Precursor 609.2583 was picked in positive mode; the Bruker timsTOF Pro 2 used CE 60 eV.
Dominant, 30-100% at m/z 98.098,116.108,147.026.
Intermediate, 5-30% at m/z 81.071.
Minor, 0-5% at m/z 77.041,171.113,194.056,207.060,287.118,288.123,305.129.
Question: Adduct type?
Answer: [2M+H]+
Question: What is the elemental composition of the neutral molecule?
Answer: C16H20N2O2S
Question: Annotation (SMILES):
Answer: O=C(NCc1cc2ccccc2s1)NC1CCCC(O)C1
